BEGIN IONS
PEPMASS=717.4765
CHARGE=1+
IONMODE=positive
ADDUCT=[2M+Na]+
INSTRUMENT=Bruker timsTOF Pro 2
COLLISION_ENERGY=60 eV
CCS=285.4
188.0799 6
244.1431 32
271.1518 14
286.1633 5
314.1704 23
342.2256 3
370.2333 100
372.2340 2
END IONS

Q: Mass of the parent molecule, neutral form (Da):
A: 347.2434
Q: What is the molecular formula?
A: C17H29N7O
Q: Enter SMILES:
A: CCCCn1nnnc1CNC(=O)c1cc(C(C)C)n(C(C)(C)C)n1
Q: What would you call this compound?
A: 1-tert-butyl-N-[(1-butyl-1H-1,2,3,4-tetrazol-5-yl)methyl]-5-(propan-2-yl)-1H-pyrazole-3-carboxamide
